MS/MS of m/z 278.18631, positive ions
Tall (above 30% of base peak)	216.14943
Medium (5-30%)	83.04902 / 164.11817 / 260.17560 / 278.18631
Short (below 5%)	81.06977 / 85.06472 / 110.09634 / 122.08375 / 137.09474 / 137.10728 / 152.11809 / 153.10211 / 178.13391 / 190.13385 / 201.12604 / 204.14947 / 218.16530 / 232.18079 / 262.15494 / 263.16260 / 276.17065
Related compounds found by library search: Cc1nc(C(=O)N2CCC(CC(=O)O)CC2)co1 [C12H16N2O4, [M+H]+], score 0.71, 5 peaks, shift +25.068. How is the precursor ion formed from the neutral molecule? [M+H]+. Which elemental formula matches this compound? C15H23N3O2. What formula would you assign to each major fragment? 216.14943 C13H18N3+; 164.11817 C9H14N3+; 83.04902 C5H7O+. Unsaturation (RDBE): 6. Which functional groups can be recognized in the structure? carboxylic acid; piperidine; pyrimidine. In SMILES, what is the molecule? Cc1cc(C(C)C)nc(N2CCC(CC(=O)O)CC2)n1. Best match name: 2-{1-[4-methyl-6-(propan-2-yl)pyrimidin-2-yl]piperidin-4-yl}acetic acid. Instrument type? Orbitrap ID-X. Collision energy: 45% (normalized).
